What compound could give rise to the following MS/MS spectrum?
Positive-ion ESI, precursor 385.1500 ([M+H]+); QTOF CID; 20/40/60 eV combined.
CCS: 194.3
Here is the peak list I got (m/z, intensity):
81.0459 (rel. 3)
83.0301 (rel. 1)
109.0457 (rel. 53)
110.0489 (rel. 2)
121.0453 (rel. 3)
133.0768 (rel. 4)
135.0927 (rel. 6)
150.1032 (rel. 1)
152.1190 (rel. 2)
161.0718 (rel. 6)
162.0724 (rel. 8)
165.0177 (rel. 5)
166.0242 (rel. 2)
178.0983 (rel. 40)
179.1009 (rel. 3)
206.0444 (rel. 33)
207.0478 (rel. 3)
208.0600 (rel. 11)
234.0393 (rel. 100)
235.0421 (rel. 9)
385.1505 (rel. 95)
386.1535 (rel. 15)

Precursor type [M+H]+; M(neutral) = 385.1500 - 1.0073 = 384.1427 Da.
A 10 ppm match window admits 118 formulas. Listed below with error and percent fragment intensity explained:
C17H22F2N4O2S -1.1 ppm, 95%
C20H21FN4OS +1.9 ppm, 95%
C12H17FN10O4 +2.3 ppm, 95%
C18H26FN2O2PS -2.4 ppm, 92%
C19H26ClFN2OS -2.9 ppm, 94%
Fragments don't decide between C20H21FN4OS and C12H17FN10O4 here. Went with C20H21FN4OS (+1.9 ppm, RDBE 12).
Explaining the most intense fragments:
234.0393 C12H9FNOS+, loss of C8H13N3
208.0600 C11H11FNS+, loss of C9H11N3O
206.0444 C11H9FNS+, loss of C9H13N3O
178.0983 C9H12N3O+, loss of C11H10FNS
161.0718 C9H9N2O+, loss of C11H13FN2S
109.0457 C7H6F+, loss of C13H16N4OS; fluorobenzyl
Candidate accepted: Cc1nc(Cc2ccc(F)cc2)sc1C(=O)N1CCCC(c2ccn[nH]2)C1, C20H21FN4OS.
